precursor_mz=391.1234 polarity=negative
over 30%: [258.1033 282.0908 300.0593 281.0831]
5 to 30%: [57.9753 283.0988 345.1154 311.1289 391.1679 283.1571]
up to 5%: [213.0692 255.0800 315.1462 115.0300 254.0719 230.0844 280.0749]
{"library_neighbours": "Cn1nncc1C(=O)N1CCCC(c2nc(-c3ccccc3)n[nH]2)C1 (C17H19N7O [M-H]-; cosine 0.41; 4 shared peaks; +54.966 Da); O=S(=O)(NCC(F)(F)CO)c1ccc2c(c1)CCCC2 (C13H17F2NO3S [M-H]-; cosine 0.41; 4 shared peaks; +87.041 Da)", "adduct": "[M+HCOO]-", "formula": "C20H18N4S", "precursor_ion": "C21H19N4O2S-", "fragments": "300.0593 C18H10N3S-, 258.1033 C17H12N3-, 57.9753 CNS-", "groups": "aniline nitrogen; benzene ring; pyridine; indole", "smiles": "CCNC(=S)Nc1ccc(-c2nccc3c2[nH]c2ccccc23)cc1", "name": "N-[4-(9H-beta-carbolin-1-yl)phenyl]-N'-ethylthiourea", "instrument": "Orbitrap ID-X, MSn scans merged into one pseudo-MS2", "collision_energy": "merged NCE 20/40/60"}
